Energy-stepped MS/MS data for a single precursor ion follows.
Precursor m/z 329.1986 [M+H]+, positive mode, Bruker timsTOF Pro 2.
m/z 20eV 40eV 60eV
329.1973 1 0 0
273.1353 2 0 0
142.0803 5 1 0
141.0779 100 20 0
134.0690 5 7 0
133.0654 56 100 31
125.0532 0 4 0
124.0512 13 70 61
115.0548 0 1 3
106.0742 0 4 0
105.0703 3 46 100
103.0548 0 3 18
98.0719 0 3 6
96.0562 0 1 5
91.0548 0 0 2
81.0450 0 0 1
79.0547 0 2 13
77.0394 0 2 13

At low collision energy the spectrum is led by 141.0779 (C5H9N4O+); at high energy, 105.0703 (C8H9+) takes over.
1. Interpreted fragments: 141.0779 C5H9N4O+; 133.0654 C9H9O+; 124.0512 C5H6N3O+; 105.0703 C8H9+; 103.0548 C8H7+; 79.0547 C6H7+; 77.0394 C6H5+
2. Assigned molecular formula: C18H24N4O2
3. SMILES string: Cc1cc(NC(=O)NC2CCOc3ccccc32)n(C(C)(C)C)n1
